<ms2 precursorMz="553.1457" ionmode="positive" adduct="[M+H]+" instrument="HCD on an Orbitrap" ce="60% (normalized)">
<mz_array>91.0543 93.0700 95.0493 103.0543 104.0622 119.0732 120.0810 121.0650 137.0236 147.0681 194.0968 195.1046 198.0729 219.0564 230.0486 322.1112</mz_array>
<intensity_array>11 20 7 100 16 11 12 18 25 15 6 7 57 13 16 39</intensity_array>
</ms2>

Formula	C28H23ClF2N4O4
Smiles	Cc1cnc(Cl)nc1-c1ccc(N(Cc2ccc(CNC(=O)C(F)F)cc2)C(=O)c2ccc(O)cc2O)cc1
